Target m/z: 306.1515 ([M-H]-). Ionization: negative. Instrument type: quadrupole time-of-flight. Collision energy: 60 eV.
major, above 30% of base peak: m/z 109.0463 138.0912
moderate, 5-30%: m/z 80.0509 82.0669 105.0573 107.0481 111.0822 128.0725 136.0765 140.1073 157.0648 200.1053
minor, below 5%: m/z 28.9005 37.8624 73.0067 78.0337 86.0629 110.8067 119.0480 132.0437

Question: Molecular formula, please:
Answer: C17H22FNO3
Question: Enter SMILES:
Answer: C1(C(=O)O)CCN(C(=O)C(C)CCc2ccccc2F)CC1
Question: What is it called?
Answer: 1-[4-(2-fluorophenyl)-2-methylbutanoyl]piperidine-4-carboxylic acid
